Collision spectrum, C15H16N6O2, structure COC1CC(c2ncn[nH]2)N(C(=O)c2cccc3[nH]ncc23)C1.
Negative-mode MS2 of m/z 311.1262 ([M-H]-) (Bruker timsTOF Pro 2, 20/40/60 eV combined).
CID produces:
311.1265(1000)(C15H15N6O2-) 160.0514(592)(C8H6N3O-) 279.0998(489)(C14H11N6O-) 117.0447(220)(C7H5N2-) 142.0408(114)(C8H4N3-) 118.0405(87)(C6H4N3-) 133.0515(85)(C6H5N4-) 106.0409(71)(C5H4N3-) 161.0471(51)(C7H5N4O-) 150.0675(48)(C7H8N3O-)
